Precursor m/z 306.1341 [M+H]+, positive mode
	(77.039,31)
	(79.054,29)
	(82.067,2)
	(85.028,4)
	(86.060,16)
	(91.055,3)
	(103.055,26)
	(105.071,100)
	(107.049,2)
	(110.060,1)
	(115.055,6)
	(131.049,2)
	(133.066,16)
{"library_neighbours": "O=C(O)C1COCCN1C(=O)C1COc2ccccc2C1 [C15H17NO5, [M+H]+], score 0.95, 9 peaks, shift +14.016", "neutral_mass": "305.1263", "candidate_formulas": "C16H19NO5 (+1.6 ppm), C11H20ClN5O3 (+4.4 ppm), C10H21F2NO7 (-5.8 ppm), C11H19F4NO4 (+5.9 ppm), C16H20ClN3O (-8.7 ppm); 30 CHNOPSFCl formulas within 10 ppm", "formula": "C16H19NO5", "fragments": "105.071 C8H9+; 79.054 C6H7+; 77.039 C6H5+", "groups": "carboxylic acid, amide, benzene ring, morpholine", "smiles": "O=C(O)CC1CN(C(=O)C2COc3ccccc3C2)CCO1", "instrument": "Bruker timsTOF Pro 2", "collision_energy": "60 eV", "ccs": "168.7"}
